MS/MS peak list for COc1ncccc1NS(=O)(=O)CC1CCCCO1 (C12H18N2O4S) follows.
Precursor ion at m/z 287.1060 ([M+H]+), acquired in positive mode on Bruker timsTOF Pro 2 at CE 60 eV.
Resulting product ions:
#Mass,INTENSITY
67.0421,4
68.0500,10
78.0343,18
79.0423,100
80.0376,3
81.0456,5
82.0534,7
93.0454,21
95.0610,64
105.0451,7
106.0529,4
107.0369,20
108.0323,8
110.0481,19
121.0407,6
123.0557,58
Ion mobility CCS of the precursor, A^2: 164.0
